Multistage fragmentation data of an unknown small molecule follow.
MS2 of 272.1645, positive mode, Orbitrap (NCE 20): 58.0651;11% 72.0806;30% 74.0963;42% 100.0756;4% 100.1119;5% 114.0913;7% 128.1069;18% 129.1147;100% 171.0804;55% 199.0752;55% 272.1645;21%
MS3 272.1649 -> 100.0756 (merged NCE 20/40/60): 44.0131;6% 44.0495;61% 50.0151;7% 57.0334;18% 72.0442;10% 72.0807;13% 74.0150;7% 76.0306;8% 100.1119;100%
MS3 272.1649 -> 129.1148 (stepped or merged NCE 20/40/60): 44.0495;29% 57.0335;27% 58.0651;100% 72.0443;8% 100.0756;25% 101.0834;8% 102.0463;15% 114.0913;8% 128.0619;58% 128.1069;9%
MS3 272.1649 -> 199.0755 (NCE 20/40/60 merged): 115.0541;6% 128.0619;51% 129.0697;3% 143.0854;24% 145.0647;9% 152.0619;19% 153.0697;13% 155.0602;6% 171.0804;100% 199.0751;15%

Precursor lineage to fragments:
C17H22NO2+ -(C12H12O)-> C5H10NO+
C17H22NO2+ -(C10H7O)-> C7H15NO+
C17H22NO2+ -(C4H11N)-> C13H11O2+
PRECURSOR_TYPE: [M+H]+. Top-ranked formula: C17H21NO2. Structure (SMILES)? CCN(CC)C(=O)C(C)Oc1cccc2ccccc12. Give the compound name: Napropamide.
